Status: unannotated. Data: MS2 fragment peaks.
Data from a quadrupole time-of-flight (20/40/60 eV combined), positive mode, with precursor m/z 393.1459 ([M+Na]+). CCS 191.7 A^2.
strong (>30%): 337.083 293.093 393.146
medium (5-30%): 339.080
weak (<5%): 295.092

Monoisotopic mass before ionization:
370.1562
Q: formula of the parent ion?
C17H26N2NaO5S+
Main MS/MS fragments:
337.083 C13H18N2NaO5S+, 293.093 C12H18N2NaO3S+
Note: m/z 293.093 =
C12H18N2NaO3S+
So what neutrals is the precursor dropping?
C4H8 (butene) to 337.083; C5H8O2 (a Boc group, as isobutene + CO2) to 293.093
What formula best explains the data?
C17H26N2O5S
Index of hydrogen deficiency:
6
Functional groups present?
methoxy, sulfonamide, carbamate, benzene ring, piperidine
Proposed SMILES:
COc1ccc(S(=O)(=O)NC2CCN(C(=O)OC(C)(C)C)CC2)cc1
